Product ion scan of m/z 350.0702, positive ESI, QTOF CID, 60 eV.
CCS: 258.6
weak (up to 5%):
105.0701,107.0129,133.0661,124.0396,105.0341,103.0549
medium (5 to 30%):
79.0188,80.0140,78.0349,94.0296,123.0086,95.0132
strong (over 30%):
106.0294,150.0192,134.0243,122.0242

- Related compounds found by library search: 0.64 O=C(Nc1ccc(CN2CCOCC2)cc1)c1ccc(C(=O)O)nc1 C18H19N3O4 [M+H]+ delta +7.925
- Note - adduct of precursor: [M+H]+
- What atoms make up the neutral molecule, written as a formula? C16H15NO6S
- Precursor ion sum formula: C16H16NO6S+
- Which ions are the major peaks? 150.0192 C7H4NO3+; 134.0243 C7H4NO2+; 106.0294 C6H4NO+
- Write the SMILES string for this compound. c1cc(C(=O)O)c(O)cc1NS(=O)(=O)c1ccc2c(c1)CCCO2
- Record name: 4-(3,4-dihydro-2H-1-benzopyran-6-sulfonamido)-2-hydroxybenzoic acid
